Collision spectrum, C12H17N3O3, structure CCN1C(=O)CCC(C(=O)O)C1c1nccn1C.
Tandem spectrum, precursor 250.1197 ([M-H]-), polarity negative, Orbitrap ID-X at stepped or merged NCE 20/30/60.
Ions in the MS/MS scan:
strong (>30%): [135.0922,206.1290,250.1188]
medium (5-30%): [81.0453,119.0610]
weak (<5%): [80.0375,120.0690,149.0714]
